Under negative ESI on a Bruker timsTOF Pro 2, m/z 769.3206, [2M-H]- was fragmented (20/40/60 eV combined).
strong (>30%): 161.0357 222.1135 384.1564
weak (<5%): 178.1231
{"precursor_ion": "C40H45N6O10-", "formula": "C20H23N3O5", "smiles": "O=c1[nH]c(=O)c2ccccc2n1CCC(=O)N1C(C(=O)O)CC2CCCCC21"}
